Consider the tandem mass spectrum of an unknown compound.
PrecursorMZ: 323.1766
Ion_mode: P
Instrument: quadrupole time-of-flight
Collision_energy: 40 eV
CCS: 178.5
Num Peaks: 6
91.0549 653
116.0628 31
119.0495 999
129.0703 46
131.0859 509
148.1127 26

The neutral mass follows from [M+H]+ as 323.1766 - 1.0073 = 322.1693 Da.
Accurate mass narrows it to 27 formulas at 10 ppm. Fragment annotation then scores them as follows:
C17H23FN2O3 +0.2 ppm, 100%
C20H22N2O2 +3.7 ppm, 100%
C17H26N2O2S -6.8 ppm, 100%
C13H19FN8O +8.5 ppm, 100%
Product-ion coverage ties C20H22N2O2 with C17H23FN2O3; formula assigned as C20H22N2O2 (+3.7 ppm, RDBE 11).
Fragments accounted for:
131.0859 C10H11+, loss of C10H12N2O2
129.0703 C10H9+, loss of C10H14N2O2
119.0495 C8H7O+, loss of C12H16N2O
116.0628 C9H8+, loss of C11H15N2O2
91.0549 C7H7+, loss of C13H16N2O2; benzyl/tropylium
Putative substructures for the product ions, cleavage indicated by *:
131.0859 *CC(C*)Cc1ccccc1
129.0703 *CC(C*)Cc1ccccc1
119.0495 *C(=O)c1ccccc1C
Compound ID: N-[2-(3-benzylazetidin-1-yl)-2-oxoethyl]-2-methylbenzamide; molecular formula C20H22N2O2; SMILES c1ccccc1CC1CN(C(=O)CNC(=O)c2ccccc2C)C1
